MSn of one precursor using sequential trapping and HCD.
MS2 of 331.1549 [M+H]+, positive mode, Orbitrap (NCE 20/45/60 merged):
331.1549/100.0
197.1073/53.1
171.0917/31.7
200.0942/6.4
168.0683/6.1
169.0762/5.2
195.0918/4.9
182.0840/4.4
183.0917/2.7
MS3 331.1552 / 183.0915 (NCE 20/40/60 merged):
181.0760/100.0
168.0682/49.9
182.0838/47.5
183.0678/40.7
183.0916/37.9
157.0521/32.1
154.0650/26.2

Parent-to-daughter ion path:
C20H19N4O+, minus C8H8N2O gives C12H11N2+
Based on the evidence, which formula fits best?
C20H18N4O
Q: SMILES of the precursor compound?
c1cnc2nc(C3CCN(c4nccc5occc45)CC3)ccc2c1
